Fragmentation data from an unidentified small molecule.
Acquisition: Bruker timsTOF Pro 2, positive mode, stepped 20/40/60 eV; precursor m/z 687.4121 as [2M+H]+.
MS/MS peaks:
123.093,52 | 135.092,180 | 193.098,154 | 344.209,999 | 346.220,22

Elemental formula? C18H25N5O2. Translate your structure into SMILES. CCn1cnc2c1CCN(C(=O)c1nn(C)c3c1CC(C)OC3C)C2.
